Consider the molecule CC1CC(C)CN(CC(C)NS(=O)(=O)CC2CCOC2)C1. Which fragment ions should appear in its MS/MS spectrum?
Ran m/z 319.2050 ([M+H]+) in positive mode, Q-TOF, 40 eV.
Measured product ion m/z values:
83.050 Th, 36 (C5H7O+)
83.087 Th, 32 (C6H11+)
97.102 Th, 35 (C7H13+)
112.113 Th, 27 (C7H14N+)
114.128 Th, 71 (C7H16N+)
126.128 Th, 212 (C8H16N+)
154.160 Th, 999 (C10H20N+)
319.206 Th, 255 (C15H31N2O3S+)
CCS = 171.5
